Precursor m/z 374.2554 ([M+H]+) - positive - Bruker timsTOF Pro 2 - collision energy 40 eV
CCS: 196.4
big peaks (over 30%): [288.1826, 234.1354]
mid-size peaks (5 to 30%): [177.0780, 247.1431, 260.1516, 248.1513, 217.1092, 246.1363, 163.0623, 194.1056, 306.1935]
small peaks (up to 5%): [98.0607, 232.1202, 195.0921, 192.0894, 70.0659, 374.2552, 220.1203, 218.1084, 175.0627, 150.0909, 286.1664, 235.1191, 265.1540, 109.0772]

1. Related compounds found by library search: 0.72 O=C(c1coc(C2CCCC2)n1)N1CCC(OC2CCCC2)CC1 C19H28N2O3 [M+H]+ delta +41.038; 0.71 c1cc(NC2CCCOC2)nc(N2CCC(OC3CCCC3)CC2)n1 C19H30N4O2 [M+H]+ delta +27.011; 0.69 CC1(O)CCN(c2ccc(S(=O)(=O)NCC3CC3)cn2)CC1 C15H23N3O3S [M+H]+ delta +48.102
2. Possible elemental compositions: C20H31N5O2 (+0.9 ppm), C20H39NOS2 (+2.2 ppm), C15H32ClN9 (+3.2 ppm); 20 CHNOPSFCl formulas within 10 ppm
3. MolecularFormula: C20H31N5O2
4. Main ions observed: 288.1826 C15H22N5O+, 260.1516 C13H18N5O+, 248.1513 C12H18N5O+, 246.1363 C12H16N5O+, 234.1354 C11H16N5O+, 217.1092 C11H13N4O+, 177.0780 C8H9N4O+, 163.0623 C7H7N4O+
5. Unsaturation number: 8
6. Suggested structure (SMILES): C=CCn1c(C(=O)N2CCCC2)nnc1N1CCC(OC2CCCC2)CC1
7. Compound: 4-(cyclopentyloxy)-1-[4-(prop-2-en-1-yl)-5-(pyrrolidine-1-carbonyl)-4H-1,2,4-triazol-3-yl]piperidine
